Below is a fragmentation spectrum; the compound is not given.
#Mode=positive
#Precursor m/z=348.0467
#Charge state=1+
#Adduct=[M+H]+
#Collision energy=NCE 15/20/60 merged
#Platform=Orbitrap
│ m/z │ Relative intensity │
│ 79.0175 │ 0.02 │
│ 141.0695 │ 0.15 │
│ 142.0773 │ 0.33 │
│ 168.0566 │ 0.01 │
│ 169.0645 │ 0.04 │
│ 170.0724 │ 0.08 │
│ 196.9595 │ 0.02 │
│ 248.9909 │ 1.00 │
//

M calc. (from [M+H]+): 348.0467 - 1.0073 = 347.0394 Da
The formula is C14H14BrN5O (+3.6 ppm, RDBE 10).
Working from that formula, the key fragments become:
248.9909 C12H10BrO+, loss of C2H5N5
169.0645 C12H9O+, loss of C2H6BrN5
142.0773 C11H10+, loss of C3H5BrN5O
141.0695 C11H9+, loss of C3H6BrN5O
Conclusion: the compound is C(Nc1nnnn1C)c1ccc(-c2ccc(Br)c(C)c2)o1, formula C14H14BrN5O.
